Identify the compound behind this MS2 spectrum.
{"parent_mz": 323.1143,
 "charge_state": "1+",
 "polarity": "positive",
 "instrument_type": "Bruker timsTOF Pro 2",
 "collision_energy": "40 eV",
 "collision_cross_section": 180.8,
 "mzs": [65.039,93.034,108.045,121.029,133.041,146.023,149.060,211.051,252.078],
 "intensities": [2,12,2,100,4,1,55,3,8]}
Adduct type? [M+H]+. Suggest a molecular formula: C17H14N4O3. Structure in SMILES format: CCOc1ccc(-c2nnc(-c3cnc4onc(C)c4c3)o2)cc1.
